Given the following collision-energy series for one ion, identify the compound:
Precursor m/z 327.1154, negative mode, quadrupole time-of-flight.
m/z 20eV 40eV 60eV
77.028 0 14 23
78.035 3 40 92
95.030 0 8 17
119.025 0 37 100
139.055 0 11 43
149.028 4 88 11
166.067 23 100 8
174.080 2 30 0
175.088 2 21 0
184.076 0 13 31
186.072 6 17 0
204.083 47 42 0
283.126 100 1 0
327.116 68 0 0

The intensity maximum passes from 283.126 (C17H16FN2O-) at low energy to 119.025 (C6H3N2O-) at high energy.
1. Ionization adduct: [M-H]-
2. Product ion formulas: 283.126 C17H16FN2O-; 204.083 C12H11FNO-; 186.072 C12H9FN-; 184.076 C12H10NO-; 175.088 C10H11N2O-; 174.080 C10H10N2O-; 166.067 C12H8N-; 149.028 C8H4FNO-
3. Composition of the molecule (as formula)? C18H17FN2O3
4. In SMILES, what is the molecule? O=C(O)c1ccnc(C(=O)N(Cc2ccc(F)cc2)CC2CC2)c1
5. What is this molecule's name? 2-[(cyclopropylmethyl)[(4-fluorophenyl)methyl]carbamoyl]pyridine-4-carboxylic acid
